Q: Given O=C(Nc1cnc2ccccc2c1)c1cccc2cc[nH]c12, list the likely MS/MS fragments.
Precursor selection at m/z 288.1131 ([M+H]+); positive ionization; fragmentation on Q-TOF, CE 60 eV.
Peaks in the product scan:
MAJOR, above 30% of base peak: 89.039 / 116.050 [C8H6N+] / 118.066 [C8H8N+] / 145.077 [C9H9N2+]. MODERATE, 5-30%: 91.055 / 101.039 [C8H5+] / 128.050 [C9H6N+] / 144.045 [C9H6NO+] / 171.056 [C10H7N2O+]. MINOR, below 5%: 77.040 [C6H5+] / 143.061 [C9H7N2+].
